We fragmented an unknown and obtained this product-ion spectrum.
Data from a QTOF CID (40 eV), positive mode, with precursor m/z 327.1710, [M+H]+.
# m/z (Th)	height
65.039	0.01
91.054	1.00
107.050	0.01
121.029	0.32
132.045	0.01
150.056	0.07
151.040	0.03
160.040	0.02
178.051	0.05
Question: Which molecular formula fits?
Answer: C19H22N2O3
Question: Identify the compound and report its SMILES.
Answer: CC(CCc1ccccc1)NC(=O)COc1ccccc1C(N)=O
Question: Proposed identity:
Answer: 2-{[(4-phenylbutan-2-yl)carbamoyl]methoxy}benzamide
